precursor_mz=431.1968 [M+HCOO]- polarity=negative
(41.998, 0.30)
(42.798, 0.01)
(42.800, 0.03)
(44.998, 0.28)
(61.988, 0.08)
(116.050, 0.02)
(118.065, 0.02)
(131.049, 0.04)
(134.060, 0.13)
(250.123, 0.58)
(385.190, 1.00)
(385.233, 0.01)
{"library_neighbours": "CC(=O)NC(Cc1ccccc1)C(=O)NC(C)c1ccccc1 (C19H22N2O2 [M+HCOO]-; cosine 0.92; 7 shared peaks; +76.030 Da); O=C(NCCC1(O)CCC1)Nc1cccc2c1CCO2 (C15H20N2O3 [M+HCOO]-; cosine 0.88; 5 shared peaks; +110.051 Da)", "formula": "C25H26N2O2", "fragments": "385.190 C25H25N2O2-, 250.123 C17H16NO-, 41.998 CNO-", "smiles": "Cc1ccc(CNC(=O)C(Cc2ccccc2)NC(=O)c2ccc(C)cc2)cc1", "instrument": "Orbitrap ID-X", "collision_energy": "NCE 15/20/60 merged"}
